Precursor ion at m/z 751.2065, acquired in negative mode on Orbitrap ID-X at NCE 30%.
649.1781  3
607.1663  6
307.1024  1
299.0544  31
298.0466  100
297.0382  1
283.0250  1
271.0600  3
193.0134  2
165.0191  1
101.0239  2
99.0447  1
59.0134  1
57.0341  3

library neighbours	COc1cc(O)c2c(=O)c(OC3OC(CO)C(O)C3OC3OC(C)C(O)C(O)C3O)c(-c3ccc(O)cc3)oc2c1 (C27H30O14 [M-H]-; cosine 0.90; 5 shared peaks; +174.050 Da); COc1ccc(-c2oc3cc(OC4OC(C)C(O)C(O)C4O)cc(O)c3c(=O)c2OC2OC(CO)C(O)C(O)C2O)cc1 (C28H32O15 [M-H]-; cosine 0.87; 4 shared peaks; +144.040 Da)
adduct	[M-H]-
formula	C34H40O19
fragments	607.1663 C28H31O15-, 299.0544 C16H11O6-, 298.0466 C16H10O6-
groups	carboxylic acid; ester; phenol; alcohol; methoxy; glycoside; benzene ring
smiles	COc1cc(O)c2c(=O)c(OC3OC(COC(=O)CC(C)(O)CC(=O)O)C(OC4OC(C)C(O)C(O)C4O)C(O)C3O)c(-c3ccc(O)cc3)oc2c1
